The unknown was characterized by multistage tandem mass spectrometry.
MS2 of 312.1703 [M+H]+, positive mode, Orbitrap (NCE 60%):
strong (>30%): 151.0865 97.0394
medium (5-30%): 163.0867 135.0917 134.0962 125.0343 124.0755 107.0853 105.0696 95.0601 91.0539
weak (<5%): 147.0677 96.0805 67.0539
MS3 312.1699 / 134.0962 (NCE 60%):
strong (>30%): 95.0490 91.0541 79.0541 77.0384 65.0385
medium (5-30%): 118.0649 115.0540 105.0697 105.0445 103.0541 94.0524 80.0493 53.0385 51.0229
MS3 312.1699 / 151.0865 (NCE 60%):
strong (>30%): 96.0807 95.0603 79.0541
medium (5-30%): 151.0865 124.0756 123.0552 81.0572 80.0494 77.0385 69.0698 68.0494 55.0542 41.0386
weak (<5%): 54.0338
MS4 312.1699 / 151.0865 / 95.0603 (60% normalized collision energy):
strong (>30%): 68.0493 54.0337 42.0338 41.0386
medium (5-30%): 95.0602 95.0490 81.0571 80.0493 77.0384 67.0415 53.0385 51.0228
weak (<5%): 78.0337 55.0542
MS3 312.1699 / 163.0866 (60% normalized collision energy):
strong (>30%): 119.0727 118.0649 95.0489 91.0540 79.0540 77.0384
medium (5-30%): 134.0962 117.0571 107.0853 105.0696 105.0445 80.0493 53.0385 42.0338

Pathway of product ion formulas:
C18H22N3O2+, minus C9H10N2O2 gives C9H12N+
C18H22N3O2+, minus C10H11NO gives C8H11N2O+, minus C3H4O gives C5H7N2+
C18H22N3O2+, minus C9H11NO gives C9H11N2O+
1. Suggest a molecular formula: C18H21N3O2
2. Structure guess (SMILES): Cc1cccc(NC(=O)Cn2cnc3c(c2=O)CCCC3)c1C
